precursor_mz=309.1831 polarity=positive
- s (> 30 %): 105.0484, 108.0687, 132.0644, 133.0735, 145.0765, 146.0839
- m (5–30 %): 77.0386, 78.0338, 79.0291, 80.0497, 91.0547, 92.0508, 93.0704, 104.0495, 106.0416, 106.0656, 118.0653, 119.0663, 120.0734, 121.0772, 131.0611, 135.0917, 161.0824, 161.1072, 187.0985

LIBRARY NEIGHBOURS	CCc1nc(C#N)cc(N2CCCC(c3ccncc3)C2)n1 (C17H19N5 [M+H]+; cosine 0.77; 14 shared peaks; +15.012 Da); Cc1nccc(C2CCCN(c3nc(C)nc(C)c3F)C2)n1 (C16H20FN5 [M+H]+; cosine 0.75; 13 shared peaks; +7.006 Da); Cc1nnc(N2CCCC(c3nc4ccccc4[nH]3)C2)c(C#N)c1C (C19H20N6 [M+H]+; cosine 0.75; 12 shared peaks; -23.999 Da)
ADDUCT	[M+H]+
FORMULA	C17H20N6
GROUPS	nitrile; piperidine; pyrimidine
SMILES	CCc1nc(C#N)cc(N2CCCC(c3ccnc(C)n3)C2)n1
INSTRUMENT	Bruker timsTOF Pro 2
COLLISION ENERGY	60 eV
CCS	173.9
